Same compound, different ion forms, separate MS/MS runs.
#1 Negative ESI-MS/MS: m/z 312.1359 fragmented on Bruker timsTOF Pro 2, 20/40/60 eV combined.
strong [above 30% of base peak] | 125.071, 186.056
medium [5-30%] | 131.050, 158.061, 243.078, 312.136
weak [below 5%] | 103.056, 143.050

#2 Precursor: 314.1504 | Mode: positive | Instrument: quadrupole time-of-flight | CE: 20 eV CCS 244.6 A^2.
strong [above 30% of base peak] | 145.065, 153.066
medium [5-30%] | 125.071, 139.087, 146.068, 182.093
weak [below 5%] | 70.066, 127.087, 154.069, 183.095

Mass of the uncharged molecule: 313.1432 from 312.1359 as [M-H]-; 313.1431 from 314.1504 as [M+H]+.
What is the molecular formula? C17H19N3O3
Can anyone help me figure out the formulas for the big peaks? from the [M-H]- precursor, 243.078 C13H11N2O3-, 186.056 C11H8NO2-, 158.061 C10H8NO-, 131.050 C9H7O-, 125.071 C6H9N2O-
Title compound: 3-cyclopropyl-N-[(3-methyl-1-benzofuran-2-yl)methyl]-4-oxoimidazolidine-1-carboxamide
What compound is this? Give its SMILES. Cc1c(CNC(=O)N2CC(=O)N(C3CC3)C2)oc2ccccc12
